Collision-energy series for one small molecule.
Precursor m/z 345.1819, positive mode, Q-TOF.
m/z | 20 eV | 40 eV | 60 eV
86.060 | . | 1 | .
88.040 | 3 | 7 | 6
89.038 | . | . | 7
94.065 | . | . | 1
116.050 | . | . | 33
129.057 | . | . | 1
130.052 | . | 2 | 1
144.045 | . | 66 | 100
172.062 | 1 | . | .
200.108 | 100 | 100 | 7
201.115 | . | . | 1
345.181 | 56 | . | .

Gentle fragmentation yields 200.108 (C13H14NO+) as the main ion, while stronger fragmentation makes 144.045 (C9H6NO+) the main ion.
{"adduct": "[M+H]+", "fragments": "200.108 C13H14NO+, 144.045 C9H6NO+, 116.050 C8H6N+", "formula": "C19H24N2O4", "smiles": "CC(C)Cn1cc(C(=O)N2CCOC(CC(=O)O)C2)c2ccccc21", "name": "2-{4-[1-(2-methylpropyl)-1H-indole-3-carbonyl]morpholin-2-yl}acetic acid"}
